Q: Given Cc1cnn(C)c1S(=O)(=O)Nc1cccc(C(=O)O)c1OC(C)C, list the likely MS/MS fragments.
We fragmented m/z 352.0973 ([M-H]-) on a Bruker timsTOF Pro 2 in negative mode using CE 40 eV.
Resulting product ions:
mz,intensity
95.0489,15
95.0617,43
106.0424,3
107.0380,5
120.0461,5
158.0155,4
159.0239,100
185.0727,3
200.0834,48
230.0693,3
265.0531,23
309.0426,8
